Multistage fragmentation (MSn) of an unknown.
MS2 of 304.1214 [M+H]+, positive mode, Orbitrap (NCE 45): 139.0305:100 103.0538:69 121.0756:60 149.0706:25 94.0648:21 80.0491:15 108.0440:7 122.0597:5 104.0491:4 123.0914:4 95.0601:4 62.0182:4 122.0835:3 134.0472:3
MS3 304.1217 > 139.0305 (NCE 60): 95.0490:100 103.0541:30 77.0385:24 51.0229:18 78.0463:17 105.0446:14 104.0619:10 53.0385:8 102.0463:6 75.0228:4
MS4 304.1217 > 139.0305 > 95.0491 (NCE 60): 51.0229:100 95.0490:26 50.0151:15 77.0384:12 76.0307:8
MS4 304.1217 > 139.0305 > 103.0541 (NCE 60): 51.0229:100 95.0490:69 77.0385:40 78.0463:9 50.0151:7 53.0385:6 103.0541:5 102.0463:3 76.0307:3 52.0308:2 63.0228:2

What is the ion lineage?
C16H19ClN3O+ -(C8H11N3O)-> C8H8Cl+ -(ClH)-> C8H7+
{"formula": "C16H18ClN3O", "smiles": "Cn1cc(C2CC2C(=O)NCCc2ccc(Cl)cc2)cn1"}
